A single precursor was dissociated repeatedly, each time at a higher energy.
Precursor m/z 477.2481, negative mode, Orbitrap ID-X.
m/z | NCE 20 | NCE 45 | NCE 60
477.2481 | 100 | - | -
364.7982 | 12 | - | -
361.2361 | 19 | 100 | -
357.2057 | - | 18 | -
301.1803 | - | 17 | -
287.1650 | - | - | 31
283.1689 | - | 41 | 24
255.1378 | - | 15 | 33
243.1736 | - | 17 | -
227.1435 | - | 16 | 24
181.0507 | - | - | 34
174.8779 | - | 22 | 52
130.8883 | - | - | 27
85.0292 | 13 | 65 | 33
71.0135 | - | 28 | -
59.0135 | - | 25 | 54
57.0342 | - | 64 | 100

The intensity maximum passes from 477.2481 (C26H37O8-) at low energy to 57.0342 (C3H5O-) at high energy.
{"adduct": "[M-H]-", "fragments": "361.2361 C22H33O4-, 357.2057 C22H29O4-, 301.1803 C19H25O3-, 287.1650 C18H23O3-, 283.1689 C19H23O2-, 255.1378 C17H19O2-, 243.1736 C17H23O-, 227.1435 C16H19O-", "formula": "C26H38O8", "class": "Lipids and lipid-like molecules > Steroids and steroid derivatives > Steroid acids", "smiles": "C=C1CC2C(C)(CCC(=O)O)C(C(C)(C)O)CCC2(C)C2C(=O)OC(C)(C(=O)OC)C(=O)C12C"}
